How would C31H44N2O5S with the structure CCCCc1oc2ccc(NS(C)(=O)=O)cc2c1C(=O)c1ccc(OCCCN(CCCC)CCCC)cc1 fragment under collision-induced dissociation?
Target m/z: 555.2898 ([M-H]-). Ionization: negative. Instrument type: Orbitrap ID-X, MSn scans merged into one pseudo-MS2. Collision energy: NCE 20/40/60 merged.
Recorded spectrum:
76.9698 27
93.0343 99
248.0706 21
277.0733 38
306.1123 30
307.1201 39
308.1279 100
555.2876 63
